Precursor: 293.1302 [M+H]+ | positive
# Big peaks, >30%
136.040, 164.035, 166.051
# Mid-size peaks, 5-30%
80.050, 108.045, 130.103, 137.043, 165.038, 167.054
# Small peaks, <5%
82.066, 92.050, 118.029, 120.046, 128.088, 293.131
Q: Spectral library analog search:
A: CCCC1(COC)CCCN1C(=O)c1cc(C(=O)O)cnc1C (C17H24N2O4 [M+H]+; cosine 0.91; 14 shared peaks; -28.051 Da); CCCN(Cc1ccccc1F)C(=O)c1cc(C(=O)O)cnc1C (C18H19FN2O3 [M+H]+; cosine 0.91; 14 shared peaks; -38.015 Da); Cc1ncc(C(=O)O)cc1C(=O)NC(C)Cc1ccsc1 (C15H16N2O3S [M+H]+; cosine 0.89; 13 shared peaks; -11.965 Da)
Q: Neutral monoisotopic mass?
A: 292.1223
Q: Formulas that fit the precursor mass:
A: C17H21ClO2 (-0.3 ppm), C15H17FN2O3 (+2.1 ppm), C12H22Cl2N4 (+2.6 ppm), C15H20N2O2S (-5.6 ppm), C10H20N4O4S (+8.2 ppm); 30 CHNOPSFCl formulas within 10 ppm
Q: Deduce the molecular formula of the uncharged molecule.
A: C15H17FN2O3
Q: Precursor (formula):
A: C15H18FN2O3+
Q: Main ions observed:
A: 166.051 C8H8NO3+, 164.035 C8H6NO3+, 130.103 C7H13FN+, 128.088 C7H11FN+, 80.050 C5H6N+
Q: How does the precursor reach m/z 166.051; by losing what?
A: C7H10FN
Q: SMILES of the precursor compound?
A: Cc1ncc(C(=O)O)cc1C(=O)N1CC2CCC2(CF)C1
Q: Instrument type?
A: Bruker timsTOF Pro 2
Q: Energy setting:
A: 40 eV
Q: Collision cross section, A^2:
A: 169.9
